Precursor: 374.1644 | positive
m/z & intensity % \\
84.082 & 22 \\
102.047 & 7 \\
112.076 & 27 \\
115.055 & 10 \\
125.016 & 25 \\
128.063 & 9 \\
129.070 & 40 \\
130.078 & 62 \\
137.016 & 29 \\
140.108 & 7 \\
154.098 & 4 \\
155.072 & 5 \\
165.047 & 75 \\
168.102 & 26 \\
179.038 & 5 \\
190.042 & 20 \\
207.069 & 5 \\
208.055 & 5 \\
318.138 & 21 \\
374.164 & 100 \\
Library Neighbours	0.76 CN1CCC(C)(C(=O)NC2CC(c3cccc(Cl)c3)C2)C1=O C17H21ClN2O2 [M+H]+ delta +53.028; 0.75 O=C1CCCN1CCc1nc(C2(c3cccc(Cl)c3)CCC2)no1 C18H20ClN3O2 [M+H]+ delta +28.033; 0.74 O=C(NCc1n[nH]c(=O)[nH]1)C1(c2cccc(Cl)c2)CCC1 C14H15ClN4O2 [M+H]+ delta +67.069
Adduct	[M+H]+
Candidate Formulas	C13H27NO11 (-3.4 ppm), C20H24ClN3O2 (+3.8 ppm), C16H28N3O3PS (-4.8 ppm), C16H22F3N5S (+6.2 ppm); 73 CHNOPSFCl formulas within 10 ppm
Formula	C20H24ClN3O2
Precursor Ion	C20H25ClN3O2+
Smiles	CCC(=O)N1CCCC(c2nc(C3(c4cccc(Cl)c4)CCC3)no2)C1
Instrument	Bruker timsTOF Pro 2
Collision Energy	stepped 20/40/60 eV
Ccs	183.1
